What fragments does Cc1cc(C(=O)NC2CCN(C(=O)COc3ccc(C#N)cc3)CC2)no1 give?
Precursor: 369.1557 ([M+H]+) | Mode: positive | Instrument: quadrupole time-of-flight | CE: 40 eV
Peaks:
# dominant [>30%]
83.0731 [C5H9N+]; 84.0809 [C5H10N+]; 97.0888 [C6H11N+]; 132.0448 [C8H6NO+]
# intermediate [5-30%]
68.0498 [C4H6N+]; 82.0653 [C5H8N+]; 96.0808 [C6H10N+]; 97.0763 [C5H9N2+]; 102.0340 [C7H4N+]; 104.0497 [C7H6N+]; 110.0238 [C5H4NO2+]; 125.0837; 130.0400; 139.0870 [C7H11N2O+]; 215.1183 [C13H15N2O+]; 243.1128 [C14H15N2O2+]
Ion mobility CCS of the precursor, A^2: 194.3
